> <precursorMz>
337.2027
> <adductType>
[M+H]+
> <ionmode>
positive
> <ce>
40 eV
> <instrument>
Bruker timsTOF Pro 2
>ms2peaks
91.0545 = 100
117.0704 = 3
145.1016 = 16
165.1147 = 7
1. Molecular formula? C20H24N4O
2. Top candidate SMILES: O=C(N1CCN(c2cccnn2)CC1)C1(Cc2ccccc2)CCC1
